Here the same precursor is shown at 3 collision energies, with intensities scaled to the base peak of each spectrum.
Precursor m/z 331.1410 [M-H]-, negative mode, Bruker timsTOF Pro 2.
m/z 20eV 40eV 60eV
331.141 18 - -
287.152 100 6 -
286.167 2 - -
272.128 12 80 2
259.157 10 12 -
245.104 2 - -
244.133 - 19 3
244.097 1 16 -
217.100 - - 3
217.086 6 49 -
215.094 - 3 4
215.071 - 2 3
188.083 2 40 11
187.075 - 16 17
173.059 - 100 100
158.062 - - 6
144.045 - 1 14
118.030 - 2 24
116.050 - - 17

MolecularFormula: C16H20N4O4. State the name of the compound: 2-(1-{6-cyclopropyl-1-methyl-3-oxo-1H,2H,3H-pyrazolo[3,4-b]pyridin-4-yl}-N-methylformamido)butanoic acid. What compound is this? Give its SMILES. CCC(C(=O)O)N(C)C(=O)c1cc(C2CC2)nc2c1c(=O)[nH]n2C.
